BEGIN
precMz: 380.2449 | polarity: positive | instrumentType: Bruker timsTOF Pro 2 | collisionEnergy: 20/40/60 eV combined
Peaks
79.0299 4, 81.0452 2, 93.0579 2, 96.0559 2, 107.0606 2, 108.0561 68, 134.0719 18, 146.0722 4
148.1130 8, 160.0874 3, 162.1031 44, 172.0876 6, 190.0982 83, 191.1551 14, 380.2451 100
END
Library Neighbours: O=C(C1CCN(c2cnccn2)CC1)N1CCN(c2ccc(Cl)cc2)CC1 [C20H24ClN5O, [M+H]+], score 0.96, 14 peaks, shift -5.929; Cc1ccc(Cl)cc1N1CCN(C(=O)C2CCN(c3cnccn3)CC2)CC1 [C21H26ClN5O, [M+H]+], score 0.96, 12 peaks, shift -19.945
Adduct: [M+H]+
Formula: C22H29N5O
Smiles: Cc1ccc(C)c(N2CCN(C(=O)C3CCN(c4cnccn4)CC3)CC2)c1
